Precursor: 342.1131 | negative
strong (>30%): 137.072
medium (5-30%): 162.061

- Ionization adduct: [M-H]-
- Empirical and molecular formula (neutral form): C14H21N3O5S
- Key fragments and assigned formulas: 162.061 C6H12NO2S-, 137.072 C7H9N2O-
- SMILES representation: N1(S(=O)(=O)c2cnn(C3CCOC3)c2)CCC(C(=O)O)C1CC
- Instrument: Bruker timsTOF Pro 2
- Collision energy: 40 eV
- CCS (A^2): 182.5
